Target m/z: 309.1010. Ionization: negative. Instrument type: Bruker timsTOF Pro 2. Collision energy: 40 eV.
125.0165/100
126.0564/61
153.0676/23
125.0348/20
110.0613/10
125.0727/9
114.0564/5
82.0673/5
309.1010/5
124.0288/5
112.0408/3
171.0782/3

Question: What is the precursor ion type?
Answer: [M-H]-
Question: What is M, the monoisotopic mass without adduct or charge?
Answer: 310.1084
Question: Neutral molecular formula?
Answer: C15H19ClN2O3
Question: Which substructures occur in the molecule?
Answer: carboxylic acid, amide, tertiary amine, benzene ring, pyrrolidine, aryl chloride
Question: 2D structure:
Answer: O=C(CN1CCCC1C(=O)O)NCCc1ccc(Cl)cc1
Question: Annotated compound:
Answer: (2R)-1-({[2-(4-chlorophenyl)ethyl]carbamoyl}methyl)pyrrolidine-2-carboxylic acid
